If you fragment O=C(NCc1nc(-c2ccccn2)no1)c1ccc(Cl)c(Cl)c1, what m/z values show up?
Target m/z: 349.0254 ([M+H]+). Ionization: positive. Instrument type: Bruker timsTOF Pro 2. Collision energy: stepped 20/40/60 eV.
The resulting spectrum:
|m/z|Abundance|Ion|
|---|---|---|
|78.034|7|C5H4N+|
|105.045|5||
|108.984|12|C6H2Cl+|
|120.056|11|C6H6N3+|
|144.961|45|C6H3Cl2+|
|172.956|100|C7H3Cl2O+|
|349.026|33|C15H11Cl2N4O2+|
